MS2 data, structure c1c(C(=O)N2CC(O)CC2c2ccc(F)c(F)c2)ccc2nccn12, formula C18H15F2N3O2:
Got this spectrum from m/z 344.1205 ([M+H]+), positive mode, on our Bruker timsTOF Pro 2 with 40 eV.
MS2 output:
MAJOR: 118.0533, 147.0561, 204.0775 [C10H10N3O2+], 344.1214 [C18H16F2N3O2+] | MODERATE: 117.0456, 119.0610, 175.0748, 176.0825, 186.0672, 259.0684, 326.1105 [C18H14F2N3O+] | MINOR: 146.0480 [C8H6N2O+], 158.0721, 173.0592, 174.0670, 231.0738
Ion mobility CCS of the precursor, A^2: 175.8
